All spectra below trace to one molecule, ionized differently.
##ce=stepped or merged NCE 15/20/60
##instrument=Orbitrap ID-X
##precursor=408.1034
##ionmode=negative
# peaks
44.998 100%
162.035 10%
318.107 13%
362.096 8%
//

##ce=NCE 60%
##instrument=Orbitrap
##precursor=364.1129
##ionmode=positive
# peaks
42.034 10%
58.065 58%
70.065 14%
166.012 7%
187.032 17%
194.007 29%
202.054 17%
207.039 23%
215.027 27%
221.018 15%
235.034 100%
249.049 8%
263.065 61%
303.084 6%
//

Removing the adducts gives 363.1052 from 408.1034 as [M+HCOO]-, 363.1056 from 364.1129 as [M+H]+.
Question: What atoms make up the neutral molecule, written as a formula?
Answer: C17H18FN3O3S
Question: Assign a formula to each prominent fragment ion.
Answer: from the [M+HCOO]- precursor, 362.096 C17H17FN3O3S-; 318.107 C16H17FN3OS-; 44.998 CHO2-
Question: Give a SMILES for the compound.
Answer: N1(c2c(F)cc3c(=O)c(C(=O)O)cn4c3c2SCC4)CCN(C)CC1
Question: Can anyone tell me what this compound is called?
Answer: Rufloxacin
